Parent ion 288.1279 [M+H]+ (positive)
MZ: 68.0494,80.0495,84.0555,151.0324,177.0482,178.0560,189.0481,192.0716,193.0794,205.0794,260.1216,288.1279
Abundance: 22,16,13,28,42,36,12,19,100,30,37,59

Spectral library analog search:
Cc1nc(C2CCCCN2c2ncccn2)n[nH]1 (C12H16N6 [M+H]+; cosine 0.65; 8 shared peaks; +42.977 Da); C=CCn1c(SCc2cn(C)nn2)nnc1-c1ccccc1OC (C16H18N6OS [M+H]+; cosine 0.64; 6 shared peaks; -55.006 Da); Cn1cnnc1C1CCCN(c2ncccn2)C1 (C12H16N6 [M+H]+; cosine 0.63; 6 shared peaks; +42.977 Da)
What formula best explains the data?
C14H17N5S
Connectivity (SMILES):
CC(C)c1nc2ccc(NCc3cnnn3C)cc2s1
Instrument:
Orbitrap ID-X, MSn scans merged into one pseudo-MS2
Collision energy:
merged NCE 20/30/40/60
